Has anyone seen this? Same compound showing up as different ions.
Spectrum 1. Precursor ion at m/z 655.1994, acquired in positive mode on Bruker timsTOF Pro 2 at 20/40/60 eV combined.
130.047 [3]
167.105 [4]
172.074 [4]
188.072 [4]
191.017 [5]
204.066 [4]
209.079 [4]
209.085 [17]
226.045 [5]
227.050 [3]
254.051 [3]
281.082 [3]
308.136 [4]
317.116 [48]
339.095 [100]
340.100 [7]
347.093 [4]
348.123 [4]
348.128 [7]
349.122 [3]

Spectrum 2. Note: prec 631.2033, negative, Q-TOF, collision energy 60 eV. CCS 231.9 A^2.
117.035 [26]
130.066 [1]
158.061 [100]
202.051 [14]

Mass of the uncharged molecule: 316.1051 from 655.1994 as [2M+Na]+; 316.1053 from 631.2033 as [2M-H]-.
Q: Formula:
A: C16H16N2O5
Q: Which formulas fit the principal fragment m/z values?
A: from the [2M+Na]+ precursor, 339.095 C16H16N2NaO5+, 188.072 C11H10NO2+
Q: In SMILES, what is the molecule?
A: c1(C(=O)N2CCOCC2C(=O)O)oc(-c2ccccc2)nc1C
Q: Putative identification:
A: 4-(4-methyl-2-phenyl-1,3-oxazole-5-carbonyl)morpholine-3-carboxylic acid
